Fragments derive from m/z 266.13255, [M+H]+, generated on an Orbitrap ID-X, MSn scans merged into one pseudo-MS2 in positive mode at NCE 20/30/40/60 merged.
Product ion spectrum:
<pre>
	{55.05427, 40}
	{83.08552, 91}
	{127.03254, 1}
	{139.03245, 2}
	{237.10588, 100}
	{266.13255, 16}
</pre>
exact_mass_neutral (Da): 265.1249
What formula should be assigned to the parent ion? C13H20N3OS+
Major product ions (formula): 237.10588 C12H17N2OS+, 83.08552 C6H11+, 55.05427 C4H7+
Which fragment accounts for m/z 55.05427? C4H7+
Lost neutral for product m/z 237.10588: CH3N
Which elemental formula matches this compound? C13H19N3OS
Count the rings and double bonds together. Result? 6
Which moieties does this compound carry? amide; secondary amine; thiazole
Any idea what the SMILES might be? CC1(C(=O)Nc2nc3c(s2)CNCC3)CCCC1
